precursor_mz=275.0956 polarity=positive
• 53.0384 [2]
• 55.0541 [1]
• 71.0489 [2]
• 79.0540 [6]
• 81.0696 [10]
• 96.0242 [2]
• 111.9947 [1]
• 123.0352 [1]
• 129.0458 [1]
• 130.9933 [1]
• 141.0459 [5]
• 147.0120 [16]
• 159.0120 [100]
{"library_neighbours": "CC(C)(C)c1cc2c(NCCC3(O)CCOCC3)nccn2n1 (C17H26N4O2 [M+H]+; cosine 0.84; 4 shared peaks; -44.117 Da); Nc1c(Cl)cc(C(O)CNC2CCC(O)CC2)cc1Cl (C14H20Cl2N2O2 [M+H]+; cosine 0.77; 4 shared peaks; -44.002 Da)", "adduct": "[M+H]+", "neutral_mass": "274.0884", "formula": "C12H16ClFN2O2", "fragments": "159.0120 C6H5ClFN2+; 147.0120 C5H5ClFN2+; 81.0696 C6H9+; 79.0540 C6H7+", "smiles": "OC1(CCNc2c(F)cncc2Cl)CCOCC1", "instrument": "Orbitrap ID-X", "collision_energy": "NCE 60"}
